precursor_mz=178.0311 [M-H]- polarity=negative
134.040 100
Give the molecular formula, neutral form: C9H6FNO2. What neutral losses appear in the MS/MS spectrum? CO2 (carbon dioxide) to 134.040. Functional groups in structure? carboxylic acid; benzene ring; indole; aryl fluoride. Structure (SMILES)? O=C(O)c1cc2ccc(F)cc2[nH]1. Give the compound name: 6-Fluoroindole-2-carboxylic acid. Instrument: Orbitrap ID-X. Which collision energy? NCE 30%.
